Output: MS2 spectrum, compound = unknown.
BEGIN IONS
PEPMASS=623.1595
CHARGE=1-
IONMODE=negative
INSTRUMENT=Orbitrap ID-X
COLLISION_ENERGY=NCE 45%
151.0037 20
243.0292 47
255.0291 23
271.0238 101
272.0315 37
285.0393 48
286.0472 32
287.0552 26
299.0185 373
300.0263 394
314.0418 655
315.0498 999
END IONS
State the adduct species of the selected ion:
[M-H]-
Provide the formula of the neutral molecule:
C28H32O16
Q: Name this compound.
Narcissoside
Compound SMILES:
COc1cc(-c2oc3cc(O)cc(O)c3c(=O)c2OC2OC(COC3OC(C)C(O)C(O)C3O)C(O)C(O)C2O)ccc1O
Known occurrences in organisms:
Calendula officinalis, Ginkgo biloba, Artemisia capillaris, among others
